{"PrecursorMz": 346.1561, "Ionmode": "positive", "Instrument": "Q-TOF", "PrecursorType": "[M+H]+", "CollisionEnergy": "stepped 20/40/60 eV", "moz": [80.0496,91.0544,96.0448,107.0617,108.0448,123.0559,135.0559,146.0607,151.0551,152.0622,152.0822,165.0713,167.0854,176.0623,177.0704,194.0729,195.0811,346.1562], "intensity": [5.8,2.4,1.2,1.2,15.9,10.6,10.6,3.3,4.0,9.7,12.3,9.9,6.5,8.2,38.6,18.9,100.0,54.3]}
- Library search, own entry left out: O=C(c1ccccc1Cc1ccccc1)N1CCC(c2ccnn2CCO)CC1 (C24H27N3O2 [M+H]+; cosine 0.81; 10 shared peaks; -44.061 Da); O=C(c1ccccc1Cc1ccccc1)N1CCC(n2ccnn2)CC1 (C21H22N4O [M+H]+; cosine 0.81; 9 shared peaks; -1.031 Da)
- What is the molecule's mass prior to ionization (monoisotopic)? 345.1477
- Which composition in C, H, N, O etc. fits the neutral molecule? C21H19N3O2
- Fragmentation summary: 195.0811 C14H11O+; 194.0729 C12H8N3+; 177.0704 C14H9+; 165.0713 C13H9+; 152.0822 C7H10N3O+; 135.0559 C7H7N2O+; 123.0559 C6H7N2O+; 108.0448 C6H6NO+
- Loss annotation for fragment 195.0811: C7H9N3O
- What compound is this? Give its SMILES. c1cccc(Cc2ccccc2C(=O)N2CCc3nc[nH]c(=O)c3C2)c1
